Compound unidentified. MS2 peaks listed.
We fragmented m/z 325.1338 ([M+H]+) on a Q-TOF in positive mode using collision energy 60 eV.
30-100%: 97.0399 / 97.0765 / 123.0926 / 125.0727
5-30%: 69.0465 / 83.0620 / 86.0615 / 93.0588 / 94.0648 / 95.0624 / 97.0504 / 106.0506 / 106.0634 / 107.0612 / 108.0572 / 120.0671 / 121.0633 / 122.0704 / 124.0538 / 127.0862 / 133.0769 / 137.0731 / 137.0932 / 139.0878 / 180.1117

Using [M+H]+, the arithmetic 325.1338 - 1.0073 gives 324.1265 Da for M.
Formula: C14H20N4O3S, +2.8 ppm, RDBE 7 (one of 49 candidates at 10 ppm).
Key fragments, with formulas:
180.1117 C9H14N3O+, loss of C5H7NO2S
133.0769 C8H9N2+, loss of C6H12N2O3S
123.0926 C7H11N2+, loss of C7H10N2O3S
97.0765 C5H9N2+, loss of C9H12N2O3S
97.0399 C4H5N2O+, loss of C10H16N2O2S
94.0648 C6H8N+, loss of C8H13N3O3S
83.0620 C4H7N2+, loss of C10H14N2O3S
Fragment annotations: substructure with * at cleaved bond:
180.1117 *N1CCOC(c2cnn(CC)c2)C1
123.0926 *CC(*)c1cnn(CC)c1
97.0765 *c1cnn(CC)c1
83.0620 *Cn1cc(*)cn1
Solution: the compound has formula C14H20N4O3S and SMILES CCn1cc(C2CN(S(=O)(=O)CC3(C#N)CC3)CCO2)cn1.
Stereoisomers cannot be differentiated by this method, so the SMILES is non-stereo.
